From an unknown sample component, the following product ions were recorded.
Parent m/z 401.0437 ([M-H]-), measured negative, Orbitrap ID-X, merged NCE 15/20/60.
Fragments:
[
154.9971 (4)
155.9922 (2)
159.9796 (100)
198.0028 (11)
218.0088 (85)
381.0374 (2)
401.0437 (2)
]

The [M-H]- assignment implies a neutral mass of 401.0437 + 1.0073 = 402.0510 Da.
formula_candidates=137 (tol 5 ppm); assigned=C16H16F2N2O4S2; error=-2.4 ppm; rdbe=9
Interpreting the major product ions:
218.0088 C8H6F2NO2S-, loss of C8H9NO2S
198.0028 C8H5FNO2S-, loss of C8H10FNO2S
159.9796 C6H2F2OS-, loss of C10H13N2O3S
154.9971 C7H4FOS-, loss of C9H11FN2O3S
Assign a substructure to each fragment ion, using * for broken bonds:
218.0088 *Sc1cc(F)c(OCC(N)=O)c(F)c1
159.9796 *Oc1c(F)cc(S*)cc1F
Output: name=PEPA; formula=C16H16F2N2O4S2; smiles=NC(=O)COc1c(F)cc(SCCNS(=O)(=O)c2ccccc2)cc1F
